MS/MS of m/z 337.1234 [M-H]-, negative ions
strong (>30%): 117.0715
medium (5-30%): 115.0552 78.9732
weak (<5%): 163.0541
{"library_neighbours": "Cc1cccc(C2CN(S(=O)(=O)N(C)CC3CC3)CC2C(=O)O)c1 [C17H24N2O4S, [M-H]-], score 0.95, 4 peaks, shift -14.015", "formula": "C16H22N2O4S", "fragments": "163.0541 C5H11N2O2S-; 117.0715 C9H9-; 115.0552 C9H7-; 78.9732 HNO2S-", "rdbe": "7", "smiles": "C(=O)(O)C1CN(S(=O)(=O)N2CCC(C)C2)CC1c1ccccc1", "instrument": "Bruker timsTOF Pro 2", "collision_energy": "60 eV", "ccs": "177.1"}
